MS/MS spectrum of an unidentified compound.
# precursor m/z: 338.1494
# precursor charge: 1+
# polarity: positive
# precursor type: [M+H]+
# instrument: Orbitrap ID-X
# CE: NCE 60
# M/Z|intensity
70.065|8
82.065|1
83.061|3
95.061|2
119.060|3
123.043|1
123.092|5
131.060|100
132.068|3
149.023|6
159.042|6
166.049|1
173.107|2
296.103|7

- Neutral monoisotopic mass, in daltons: 337.1426
- Calculated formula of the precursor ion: C19H20N3O3+
- Assign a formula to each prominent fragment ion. 296.103 C16H14N3O3+; 149.023 C8H5O3+; 131.060 C8H7N2+
- Formula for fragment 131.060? C8H7N2+
- Formula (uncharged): C19H19N3O3
- Double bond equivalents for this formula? 12
- Record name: N-{[1-(PROPAN-2-YL)-1H-1,3-BENZODIAZOL-5-YL]METHYL}-2H-1,3-BENZODIOXOLE-5-CARBOXAMIDE
- Structure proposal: CC(C)n1cnc2cc(CNC(=O)c3ccc4c(c3)OCO4)ccc21
